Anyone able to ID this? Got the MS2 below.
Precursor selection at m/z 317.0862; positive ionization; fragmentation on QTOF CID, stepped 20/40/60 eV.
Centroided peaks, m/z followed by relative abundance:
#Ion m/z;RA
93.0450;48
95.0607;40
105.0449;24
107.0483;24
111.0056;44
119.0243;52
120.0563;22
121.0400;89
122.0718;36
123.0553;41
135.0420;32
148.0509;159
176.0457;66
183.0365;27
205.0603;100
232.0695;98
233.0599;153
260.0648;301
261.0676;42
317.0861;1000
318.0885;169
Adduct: [M+H]+. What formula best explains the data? C12H11F3N4O3. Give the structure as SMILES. Cn1c(=O)c2cc(NC(=O)CC(F)(F)F)cnc2n(C)c1=O.
